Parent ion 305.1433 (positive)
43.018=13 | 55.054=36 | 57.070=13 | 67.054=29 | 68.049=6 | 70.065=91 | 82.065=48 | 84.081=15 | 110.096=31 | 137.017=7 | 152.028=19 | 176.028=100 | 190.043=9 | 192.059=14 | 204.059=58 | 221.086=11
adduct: [M+H]+
formula: C15H20N4OS
fragments: 204.059 C10H10N3S+; 176.028 C8H6N3S+; 82.065 C5H8N+; 70.065 C4H8N+; 55.054 C4H7+
groups: tertiary amine; pyrrolidine; thiophene; pyrimidine
smiles: c1nc(NC2CCN(C3CCOCC3)C2)c2sccc2n1
instrument: Orbitrap ID-X
collision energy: 60% (normalized)
